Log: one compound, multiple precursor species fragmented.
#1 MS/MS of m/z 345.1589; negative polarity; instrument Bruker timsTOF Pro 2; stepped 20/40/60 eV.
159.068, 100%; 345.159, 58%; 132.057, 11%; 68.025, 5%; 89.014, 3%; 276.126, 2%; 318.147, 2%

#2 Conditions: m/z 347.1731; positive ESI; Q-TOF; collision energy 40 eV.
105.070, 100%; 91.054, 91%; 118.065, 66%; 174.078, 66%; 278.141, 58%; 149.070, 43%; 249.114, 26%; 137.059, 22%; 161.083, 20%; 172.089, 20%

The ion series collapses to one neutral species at 346.1662 from 345.1589 as [M-H]-; 346.1658 from 347.1731 as [M+H]+.
What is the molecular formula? C18H18N8
What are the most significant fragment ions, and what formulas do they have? from the [M-H]- precursor, 159.068 C8H7N4-; 68.025 C2H2N3-
Assigned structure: c1cc(CNc2ccc3nnc(C4CC4)n3n2)ccc1Cn1cncn1
What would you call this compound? 3-cyclopropyl-N-({4-[(1H-1,2,4-triazol-1-yl)methyl]phenyl}methyl)-[1,2,4]triazolo[4,3-b]pyridazin-6-amine
